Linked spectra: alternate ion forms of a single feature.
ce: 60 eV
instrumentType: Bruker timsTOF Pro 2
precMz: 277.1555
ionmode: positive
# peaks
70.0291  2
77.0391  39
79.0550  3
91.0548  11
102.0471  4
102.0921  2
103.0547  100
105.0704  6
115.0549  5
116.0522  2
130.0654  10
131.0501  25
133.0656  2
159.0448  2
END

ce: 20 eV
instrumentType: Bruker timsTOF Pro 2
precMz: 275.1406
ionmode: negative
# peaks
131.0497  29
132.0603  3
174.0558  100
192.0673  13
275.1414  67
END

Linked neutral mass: 276.1482 from 277.1555 as [M+H]+, 276.1479 from 275.1406 as [M-H]-
Formula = C15H20N2O3
Fragments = from the [M-H]- precursor, 174.0558 C10H8NO2-, 131.0497 C9H7O-
Smiles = CC1CN(C(=O)CCc2ccccc2C(N)=O)CCO1
